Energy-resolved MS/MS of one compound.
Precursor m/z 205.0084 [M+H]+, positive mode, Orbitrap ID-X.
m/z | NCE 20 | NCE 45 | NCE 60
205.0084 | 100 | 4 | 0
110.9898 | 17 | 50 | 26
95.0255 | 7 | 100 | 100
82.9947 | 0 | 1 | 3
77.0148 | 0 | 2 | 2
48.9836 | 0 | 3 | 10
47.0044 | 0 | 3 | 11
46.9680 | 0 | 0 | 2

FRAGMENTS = 110.9898 C5H3OS+, 47.0044 CH4P+
FORMULA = C7H9O3PS
SMILES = CP(C)(=O)c1ccc(C(=O)O)s1
NAME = 5-(Dimethylphosphoryl)thiophene-2-carboxylic acid
